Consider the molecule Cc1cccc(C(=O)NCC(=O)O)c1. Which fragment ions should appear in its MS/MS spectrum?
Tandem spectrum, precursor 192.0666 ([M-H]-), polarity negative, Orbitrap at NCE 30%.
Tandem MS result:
m_z = [41.9981,56.0138,91.0549,94.0296,146.0607,148.0763,192.0661]
int = [3,4,93,3,32,100,17]
ann = ["CNO-","C2H2NO-","C7H7-","","C9H8NO-","C9H10NO-","C10H10NO3-"]
